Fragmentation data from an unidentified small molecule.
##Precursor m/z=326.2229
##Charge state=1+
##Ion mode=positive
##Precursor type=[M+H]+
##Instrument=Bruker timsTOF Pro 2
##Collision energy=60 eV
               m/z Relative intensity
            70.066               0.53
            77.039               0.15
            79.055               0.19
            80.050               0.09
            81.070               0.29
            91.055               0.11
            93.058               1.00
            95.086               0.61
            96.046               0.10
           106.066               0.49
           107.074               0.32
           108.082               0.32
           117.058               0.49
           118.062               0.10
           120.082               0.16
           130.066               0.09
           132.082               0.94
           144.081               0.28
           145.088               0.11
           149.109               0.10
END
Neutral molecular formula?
C20H27N3O
Proposed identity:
1-(2-{3-[methyl(phenyl)amino]pyrrolidin-1-yl}-2-oxoethyl)cyclohexane-1-carbonitrile
Inferred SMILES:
CN(c1ccccc1)C1CCN(C(=O)CC2(C#N)CCCCC2)C1
